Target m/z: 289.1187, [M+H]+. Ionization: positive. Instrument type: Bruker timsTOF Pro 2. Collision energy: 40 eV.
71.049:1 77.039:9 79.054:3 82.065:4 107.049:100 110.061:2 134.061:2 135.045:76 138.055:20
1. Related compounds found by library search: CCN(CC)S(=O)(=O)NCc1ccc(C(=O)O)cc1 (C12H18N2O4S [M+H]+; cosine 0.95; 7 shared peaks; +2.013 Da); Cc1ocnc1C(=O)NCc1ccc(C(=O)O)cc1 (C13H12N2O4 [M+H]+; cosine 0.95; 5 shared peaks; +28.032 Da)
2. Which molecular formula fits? C15H16N2O4
3. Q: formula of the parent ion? C15H17N2O4+
4. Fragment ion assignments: 138.055 C7H8NO2+, 135.045 C8H7O2+, 107.049 C7H7O+, 82.065 C5H8N+, 77.039 C6H5+
5. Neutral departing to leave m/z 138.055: C8H9NO2
6. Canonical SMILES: CC(C)c1ocnc1C(=O)NCc1ccc(C(=O)O)cc1
